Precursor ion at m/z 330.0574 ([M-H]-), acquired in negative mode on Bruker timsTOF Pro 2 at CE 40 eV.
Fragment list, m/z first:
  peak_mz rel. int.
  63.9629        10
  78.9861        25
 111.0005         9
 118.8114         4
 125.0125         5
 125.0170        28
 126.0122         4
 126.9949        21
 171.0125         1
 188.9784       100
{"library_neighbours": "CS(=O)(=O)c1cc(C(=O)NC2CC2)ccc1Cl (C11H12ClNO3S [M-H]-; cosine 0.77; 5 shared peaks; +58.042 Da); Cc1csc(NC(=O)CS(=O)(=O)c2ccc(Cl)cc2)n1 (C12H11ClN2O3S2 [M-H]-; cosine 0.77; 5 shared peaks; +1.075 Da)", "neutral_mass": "331.0645", "candidate_formulas": "C14H18ClNO4S (+0.5 ppm), C10H16F3N3O2S2 (+3.2 ppm), C16H6FN7O (+8.7 ppm); 80 CHNOPSFCl formulas within 10 ppm", "formula": "C14H18ClNO4S", "precursor_ion": "C14H17ClNO4S-", "fragments": "188.9784 C7H6ClO2S-; 78.9861 CH3O2S-; 63.9629 O2S-", "smiles": "CC(NC(=O)CS(=O)(=O)c1ccc(Cl)cc1)C1CCCO1", "name": "2-(4-chlorobenzenesulfonyl)-N-[1-(oxolan-2-yl)ethyl]acetamide"}
